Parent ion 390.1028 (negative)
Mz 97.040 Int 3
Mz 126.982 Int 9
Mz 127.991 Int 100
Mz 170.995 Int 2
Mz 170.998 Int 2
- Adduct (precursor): [M-H]-
- Neutral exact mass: 391.1099
- Which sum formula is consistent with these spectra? C19H19ClFN3O3
- Annotated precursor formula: C19H18ClFN3O3-
- Which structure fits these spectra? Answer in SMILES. Fc1ccc(CN2CCC(NC(=O)c3cnc(OCC)c(Cl)c3)C2=O)cc1
- Instrument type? Bruker timsTOF Pro 2
- CE: 60 eV
- Collision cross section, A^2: 196.7
